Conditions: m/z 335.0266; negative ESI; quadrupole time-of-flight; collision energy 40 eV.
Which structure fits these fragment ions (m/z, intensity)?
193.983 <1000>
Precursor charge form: [M-H]-. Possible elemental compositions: C8H12F4N4O2S2 (+0.3 ppm), C15H13ClN2O3S (+1.0 ppm), C10H15F3O5S2 (+7.7 ppm), C12H14Cl2F4O2 (+9.5 ppm); 120 CHNOPSFCl formulas within 10 ppm. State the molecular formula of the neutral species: C15H13ClN2O3S. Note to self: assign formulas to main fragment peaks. 193.983 C9H5ClNS-. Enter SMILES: O=C(O)C1CCN(C(=O)c2csc(-c3ccccc3Cl)n2)C1.
